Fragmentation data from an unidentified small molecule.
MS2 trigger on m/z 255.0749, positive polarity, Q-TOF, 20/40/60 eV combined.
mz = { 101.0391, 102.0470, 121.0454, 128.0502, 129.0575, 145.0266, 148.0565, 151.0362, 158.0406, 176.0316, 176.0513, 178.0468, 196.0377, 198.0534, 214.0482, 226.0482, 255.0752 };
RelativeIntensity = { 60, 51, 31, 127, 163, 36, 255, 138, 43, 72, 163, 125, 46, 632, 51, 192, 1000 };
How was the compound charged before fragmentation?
[M+H]+
Give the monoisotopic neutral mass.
254.0667
Formula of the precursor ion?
C12H10F3N2O+
Main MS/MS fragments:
226.0482 C11H7F3NO+; 198.0534 C10H7F3N+; 196.0377 C10H5F3N+; 178.0468 C10H6F2N+; 158.0406 C10H5FN+; 129.0575 C9H7N+
Assign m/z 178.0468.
C10H6F2N+
Which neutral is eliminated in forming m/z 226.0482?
CH3N
Neutral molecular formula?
C12H9F3N2O
Index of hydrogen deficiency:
8
Substructure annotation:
amide; benzene ring; pyridine; trifluoromethyl
SMILES:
CNC(=O)c1cnc2ccccc2c1C(F)(F)F
Any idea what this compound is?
N-methyl-4-(trifluoromethyl)quinoline-3-carboxamide
